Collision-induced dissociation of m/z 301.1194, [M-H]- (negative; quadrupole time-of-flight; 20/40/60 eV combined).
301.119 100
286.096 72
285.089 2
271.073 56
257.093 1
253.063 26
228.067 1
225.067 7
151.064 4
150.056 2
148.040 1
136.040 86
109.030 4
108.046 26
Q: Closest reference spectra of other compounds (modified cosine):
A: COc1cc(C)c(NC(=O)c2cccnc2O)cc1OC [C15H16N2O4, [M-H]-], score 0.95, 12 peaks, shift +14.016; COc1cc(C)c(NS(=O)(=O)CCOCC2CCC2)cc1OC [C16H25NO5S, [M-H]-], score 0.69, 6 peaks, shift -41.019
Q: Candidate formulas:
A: C16H18N2O4 (+0.1 ppm), C8H20ClFN6O3 (-0.9 ppm), C9H24ClN4O3P (-2.6 ppm), C11H19ClN6O2 (+2.9 ppm), C14H15FN6O (-8.1 ppm); 41 CHNOPSFCl formulas within 10 ppm
Q: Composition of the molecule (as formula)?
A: C16H18N2O4
Q: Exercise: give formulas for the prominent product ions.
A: 286.096 C15H14N2O4-, 271.073 C14H11N2O4-, 253.063 C14H9N2O3-, 225.067 C13H9N2O2-, 151.064 C8H9NO2-, 136.040 C7H6NO2-, 108.046 C6H6NO-
Q: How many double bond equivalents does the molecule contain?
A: 9
Q: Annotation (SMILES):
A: COc1cc(C)c(NC(=O)c2ccc(C)[nH]c2=O)cc1OC
